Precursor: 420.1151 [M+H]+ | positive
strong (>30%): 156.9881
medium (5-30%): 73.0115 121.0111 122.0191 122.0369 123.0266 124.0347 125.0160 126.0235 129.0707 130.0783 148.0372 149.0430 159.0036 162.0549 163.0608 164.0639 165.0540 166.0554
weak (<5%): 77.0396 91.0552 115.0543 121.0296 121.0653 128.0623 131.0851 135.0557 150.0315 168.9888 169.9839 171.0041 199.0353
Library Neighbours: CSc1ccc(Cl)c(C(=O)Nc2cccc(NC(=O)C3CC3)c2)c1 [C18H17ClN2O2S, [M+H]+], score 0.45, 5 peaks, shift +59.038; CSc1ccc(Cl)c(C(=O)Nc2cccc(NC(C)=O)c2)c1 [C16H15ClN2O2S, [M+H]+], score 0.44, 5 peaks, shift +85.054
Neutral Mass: 419.1070
Candidate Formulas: C20H22ClN3O3S (+1.9 ppm), C15H16F3N5O6 (+6.1 ppm), C13H27ClN3O6PS (+7.5 ppm); 207 CHNOPSFCl formulas within 10 ppm
Formula: C20H22ClN3O3S
Precursor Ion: C20H23ClN3O3S+
Fragments: 159.0036 C7H8ClS+, 156.9881 C7H6ClS+, 149.0430 C9H9S+, 122.0191 C7H6S+, 73.0115 C3H5S+
Smiles: c1(OC)cccc(-c2nnc(NCc3c(Cl)cccc3SC(C)C)o2)c1OC
Instrument: Bruker timsTOF Pro 2
Collision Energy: 60 eV
Ccs: 200.2
